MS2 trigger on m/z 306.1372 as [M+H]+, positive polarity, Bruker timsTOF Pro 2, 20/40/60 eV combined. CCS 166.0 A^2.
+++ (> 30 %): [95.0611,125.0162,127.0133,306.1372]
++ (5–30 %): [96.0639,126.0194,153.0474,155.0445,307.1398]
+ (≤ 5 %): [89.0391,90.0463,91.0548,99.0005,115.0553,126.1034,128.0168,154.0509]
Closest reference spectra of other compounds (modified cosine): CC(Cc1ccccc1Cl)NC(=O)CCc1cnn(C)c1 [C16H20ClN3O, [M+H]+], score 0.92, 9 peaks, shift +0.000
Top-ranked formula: C16H20ClN3O
Are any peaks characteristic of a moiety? 125.0162 = chlorobenzyl
Q: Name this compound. 2-(2-chlorophenyl)-N,2-dimethyl-N-[(1-methyl-1H-imidazol-2-yl)methyl]propanamide
Proposed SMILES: CN(Cc1nccn1C)C(=O)C(C)(C)c1ccccc1Cl
